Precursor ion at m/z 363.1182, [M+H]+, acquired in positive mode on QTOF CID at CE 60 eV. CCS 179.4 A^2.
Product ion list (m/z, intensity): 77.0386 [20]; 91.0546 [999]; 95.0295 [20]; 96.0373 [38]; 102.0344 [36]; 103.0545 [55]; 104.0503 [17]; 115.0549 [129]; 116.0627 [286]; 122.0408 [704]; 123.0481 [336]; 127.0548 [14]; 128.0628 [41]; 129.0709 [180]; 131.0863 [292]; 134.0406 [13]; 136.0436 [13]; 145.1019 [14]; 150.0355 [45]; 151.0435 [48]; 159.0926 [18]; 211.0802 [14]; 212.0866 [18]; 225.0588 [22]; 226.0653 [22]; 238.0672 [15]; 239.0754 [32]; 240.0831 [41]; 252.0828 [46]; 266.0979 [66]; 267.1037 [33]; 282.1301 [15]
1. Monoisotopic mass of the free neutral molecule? 362.1100
2. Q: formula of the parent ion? C18H20FN2O3S+
3. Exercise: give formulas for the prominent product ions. 150.0355 C8H5FNO+; 122.0408 C7H5FN+; 103.0545 C8H7+; 96.0373 C6H5F+; 91.0546 C7H7+
4. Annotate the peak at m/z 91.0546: C7H7+
5. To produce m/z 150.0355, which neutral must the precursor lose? C10H15NO2S
6. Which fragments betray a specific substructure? 91.0546 = benzyl/tropylium; 77.0386 = phenyl
7. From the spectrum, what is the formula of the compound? C18H19FN2O3S
8. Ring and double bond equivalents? 10
9. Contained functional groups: amide; aniline nitrogen; sulfonamide; benzene ring; aryl fluoride
10. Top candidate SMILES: CN(c1c(F)cccc1C(N)=O)S(=O)(=O)c1ccc2c(c1)CCCC2
